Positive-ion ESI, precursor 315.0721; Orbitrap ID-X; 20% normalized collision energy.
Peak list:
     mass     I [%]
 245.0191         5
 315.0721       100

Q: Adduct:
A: [M+H]+
Q: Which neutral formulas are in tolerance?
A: C17H15ClN2S (+1.2 ppm), C10H14F3N2O4P (+1.6 ppm), C15H17ClFO2P (+3.0 ppm), C15H14N4S2 (-3.7 ppm), C8H16Cl2N6O3 (-4.0 ppm); 35 CHNOPSFCl formulas within 5 ppm
Q: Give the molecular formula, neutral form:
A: C17H15ClN2S
Q: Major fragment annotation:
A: 245.0191 C14H10ClS+
Q: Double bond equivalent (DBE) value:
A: 11
Q: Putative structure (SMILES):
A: Clc1ccc2c(c1)C(C1=NCCN1)c1ccccc1CS2
